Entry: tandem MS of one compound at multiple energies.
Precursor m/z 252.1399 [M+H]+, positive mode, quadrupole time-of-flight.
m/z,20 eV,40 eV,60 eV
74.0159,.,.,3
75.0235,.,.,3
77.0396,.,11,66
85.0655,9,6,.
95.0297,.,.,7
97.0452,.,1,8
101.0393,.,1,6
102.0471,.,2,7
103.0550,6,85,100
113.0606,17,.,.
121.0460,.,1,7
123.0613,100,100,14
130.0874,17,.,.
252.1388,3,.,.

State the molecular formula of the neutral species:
C14H18FNO2
Annotated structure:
C(=O)(NC(C)c1ccc(F)cc1)C1CCOCC1
